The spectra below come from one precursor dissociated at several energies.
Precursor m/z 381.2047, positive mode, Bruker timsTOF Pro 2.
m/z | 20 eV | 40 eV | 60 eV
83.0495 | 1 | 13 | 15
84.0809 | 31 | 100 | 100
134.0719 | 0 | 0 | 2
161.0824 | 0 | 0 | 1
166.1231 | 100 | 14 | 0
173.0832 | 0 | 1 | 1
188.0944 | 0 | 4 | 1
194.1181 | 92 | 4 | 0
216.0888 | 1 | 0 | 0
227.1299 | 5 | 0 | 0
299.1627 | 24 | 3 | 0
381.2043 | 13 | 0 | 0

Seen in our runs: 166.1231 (C10H16NO+) tops the low-energy scan, 84.0809 (C5H10N+) tops the high-energy scan.
ADDUCT	[M+H]+
FRAGMENTS	299.1627 C15H19N6O+; 166.1231 C10H16NO+; 84.0809 C5H10N+; 83.0495 C5H7O+
FORMULA	C20H24N6O2
SMILES	Cc1cc(C)n2ncc(-c3noc(C4CCCCN4C(=O)C4CC4C)n3)c2n1
